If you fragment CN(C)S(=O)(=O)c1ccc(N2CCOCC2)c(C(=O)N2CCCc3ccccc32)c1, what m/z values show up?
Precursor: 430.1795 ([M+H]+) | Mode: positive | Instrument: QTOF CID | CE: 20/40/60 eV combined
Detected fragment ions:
129.058 4 C9H7N+
130.065 14 C9H8N+
142.066 7 C10H8N+
143.073 15 C10H9N+
144.045 4 C9H6NO+
158.061 6 C10H8NO+
159.068 20 C10H9NO+
172.076 7 C11H10NO+
188.071 75 C11H10NO2+
189.079 55 C11H11NO2+
251.085 4 C12H15N2O2S+
252.033 8 C11H10NO4S+
297.091 100
299.089 7
430.180 33 C22H28N3O4S+
